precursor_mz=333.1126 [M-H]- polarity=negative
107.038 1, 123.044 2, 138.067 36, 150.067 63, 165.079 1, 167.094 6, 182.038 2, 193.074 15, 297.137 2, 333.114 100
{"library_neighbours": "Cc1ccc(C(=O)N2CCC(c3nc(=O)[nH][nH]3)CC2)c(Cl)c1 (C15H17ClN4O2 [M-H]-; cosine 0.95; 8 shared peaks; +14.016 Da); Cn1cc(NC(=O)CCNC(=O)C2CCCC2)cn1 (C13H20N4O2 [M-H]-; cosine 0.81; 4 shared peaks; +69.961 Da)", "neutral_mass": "334.1197", "formula": "C16H19ClN4O2", "groups": "amide; benzene ring; piperidine; aryl chloride", "smiles": "Cc1cc(Cl)c(C(=O)N2CCC(c3nc(=O)[nH][nH]3)CC2)cc1C", "name": "5-[1-(2-chloro-4,5-dimethylbenzoyl)piperidin-4-yl]-2,3-dihydro-1H-1,2,4-triazol-3-one", "instrument": "Bruker timsTOF Pro 2", "collision_energy": "40 eV", "ccs": "186.8"}
